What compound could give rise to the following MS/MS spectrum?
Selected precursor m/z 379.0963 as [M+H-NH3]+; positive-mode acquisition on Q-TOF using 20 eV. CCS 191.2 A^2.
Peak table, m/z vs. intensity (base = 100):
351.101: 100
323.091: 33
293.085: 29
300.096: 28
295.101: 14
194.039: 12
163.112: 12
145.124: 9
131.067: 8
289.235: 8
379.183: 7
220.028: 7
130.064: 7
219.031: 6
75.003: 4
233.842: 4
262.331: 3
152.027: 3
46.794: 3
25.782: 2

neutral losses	CO (carbon monoxide) to 351.101
formula	C20H18ClN5O2
smiles	Cc1c(C(=O)N2Cc3ccccc3CC2C(N)=O)nnn1-c1ccccc1Cl
